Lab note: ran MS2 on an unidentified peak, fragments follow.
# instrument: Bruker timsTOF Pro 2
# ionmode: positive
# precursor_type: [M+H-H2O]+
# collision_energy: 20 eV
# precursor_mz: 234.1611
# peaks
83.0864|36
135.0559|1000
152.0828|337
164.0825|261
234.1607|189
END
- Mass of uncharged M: 251.1634
- What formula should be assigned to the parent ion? C13H20N3O+
- Which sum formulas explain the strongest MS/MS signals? 164.0825 C8H10N3O+; 152.0828 C7H10N3O+; 135.0559 C7H7N2O+; 83.0864 C6H11+
- what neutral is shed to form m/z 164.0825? C5H10
- Chemical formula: C13H21N3O2
- What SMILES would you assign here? CC(C)C(C)(O)CNC(=O)c1n[nH]c2c1CCC2
